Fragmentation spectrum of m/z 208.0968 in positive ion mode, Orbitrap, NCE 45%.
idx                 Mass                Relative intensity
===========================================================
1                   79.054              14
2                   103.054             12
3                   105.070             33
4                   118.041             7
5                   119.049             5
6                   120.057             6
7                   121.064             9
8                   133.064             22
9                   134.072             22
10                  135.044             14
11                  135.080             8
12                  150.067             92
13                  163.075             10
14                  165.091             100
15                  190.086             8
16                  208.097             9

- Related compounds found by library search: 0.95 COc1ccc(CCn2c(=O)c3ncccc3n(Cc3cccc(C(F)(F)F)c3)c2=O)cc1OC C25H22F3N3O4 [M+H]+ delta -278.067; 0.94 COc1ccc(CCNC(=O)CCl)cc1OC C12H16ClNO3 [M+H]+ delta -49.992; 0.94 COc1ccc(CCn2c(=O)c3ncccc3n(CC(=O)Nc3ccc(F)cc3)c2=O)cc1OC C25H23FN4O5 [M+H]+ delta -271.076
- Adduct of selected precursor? [M+H]+
- What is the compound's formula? C11H13NO3
- Peak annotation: 165.091 C10H13O2+; 150.067 C9H10O2+; 135.044 C8H7O2+; 134.072 C9H10O+; 133.064 C9H9O+; 105.070 C8H9+; 103.054 C8H7+; 79.054 C6H7+
- In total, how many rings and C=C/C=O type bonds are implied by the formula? 6
- Biosynthetic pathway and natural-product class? Alkaloids > Pseudoalkaloids
- Please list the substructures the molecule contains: lactam, methoxy, benzene ring
- Which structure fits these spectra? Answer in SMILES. COc1cc2c(cc1OC)C(=O)NCC2
- What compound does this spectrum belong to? Corydaldine
